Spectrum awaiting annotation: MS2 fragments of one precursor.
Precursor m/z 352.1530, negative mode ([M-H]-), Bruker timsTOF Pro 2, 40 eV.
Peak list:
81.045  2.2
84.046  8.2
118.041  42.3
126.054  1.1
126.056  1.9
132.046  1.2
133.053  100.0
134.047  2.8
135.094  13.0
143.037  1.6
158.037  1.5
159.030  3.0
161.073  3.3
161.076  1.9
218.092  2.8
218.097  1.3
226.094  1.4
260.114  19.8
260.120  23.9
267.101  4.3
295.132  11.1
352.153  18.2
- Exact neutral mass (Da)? 353.1600
- State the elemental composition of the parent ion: C17H18N7O2-
- For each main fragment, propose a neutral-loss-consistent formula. 260.114 C12H14N5O2-, 133.053 C6H5N4-, 118.041 C6H4N3-
- Formula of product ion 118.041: C6H4N3-
- Neutral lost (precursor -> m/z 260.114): C5H4N2
- Which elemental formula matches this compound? C17H19N7O2
- Double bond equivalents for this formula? 12
- Please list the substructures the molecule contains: amide, lactam, pyridine, pyrazole
- Enter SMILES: CN1C(=O)CCC(C(=O)Nc2nnc3ccccn23)C1c1ccnn1C
